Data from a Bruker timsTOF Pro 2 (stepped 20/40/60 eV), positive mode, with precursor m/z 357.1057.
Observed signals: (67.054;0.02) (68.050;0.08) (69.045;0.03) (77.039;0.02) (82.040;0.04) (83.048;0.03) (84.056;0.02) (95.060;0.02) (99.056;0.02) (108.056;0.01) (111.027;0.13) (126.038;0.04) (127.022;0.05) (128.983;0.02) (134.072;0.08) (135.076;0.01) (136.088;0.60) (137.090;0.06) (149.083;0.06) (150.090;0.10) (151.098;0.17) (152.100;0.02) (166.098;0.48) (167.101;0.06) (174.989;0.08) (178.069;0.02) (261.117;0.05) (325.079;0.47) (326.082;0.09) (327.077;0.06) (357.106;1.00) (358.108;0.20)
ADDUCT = [M+H]+
FORMULA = C14H20N4O3S2
SMILES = COCc1nc2n(n1)CCCC2NS(=O)(=O)c1cc(C)sc1C
